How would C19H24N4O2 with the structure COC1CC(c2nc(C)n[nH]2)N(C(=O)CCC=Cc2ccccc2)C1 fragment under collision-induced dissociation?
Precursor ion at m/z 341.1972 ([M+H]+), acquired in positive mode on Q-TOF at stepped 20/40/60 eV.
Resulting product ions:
# dominant [>30%]
183.1245 [C8H15N4O+] 341.1979 [C19H25N4O2+] 84.0562 [C3H6N3+]
# intermediate [5-30%]
134.0718 [C7H8N3+] 117.0703 [C9H9+] 100.0761 [C5H10NO+] 151.0983 [C7H11N4+] 110.0718 [C5H8N3+] 115.0547 [C9H7+] 68.0502 [C4H6N+]
# minor [<5%]
91.0548 [C7H7+] 232.1339 [C14H18NO2+] 74.0607 [C3H8NO+]
Collision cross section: 177.0
